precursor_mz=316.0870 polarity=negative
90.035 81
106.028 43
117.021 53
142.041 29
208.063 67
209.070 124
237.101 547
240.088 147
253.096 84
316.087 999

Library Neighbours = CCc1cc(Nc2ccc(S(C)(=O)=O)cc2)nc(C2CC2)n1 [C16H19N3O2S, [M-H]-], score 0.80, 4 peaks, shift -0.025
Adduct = [M-H]-
Candidate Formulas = C13H17ClFN3O3 (+0.1 ppm), C14H15N5O2S (-1.2 ppm), C13H19NO6S (+3.1 ppm), C10H18ClF2N3O4 (-3.5 ppm), C8H21Cl2N7S (-4.2 ppm); 26 CHNOPSFCl formulas within 5 ppm
Formula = C14H15N5O2S
Precursor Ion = C14H14N5O2S-
Fragments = 237.101 C13H11N5-, 209.070 C11H7N5-, 208.063 C11H6N5-, 117.021 C5HN4-, 90.035 C6H4N-
Smiles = c1cc(Nc2ncnc3c2ncn3CC)ccc1S(C)(=O)=O
Instrument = Orbitrap ID-X, MSn scans merged into one pseudo-MS2
Collision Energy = stepped or merged NCE 20/40/45/60
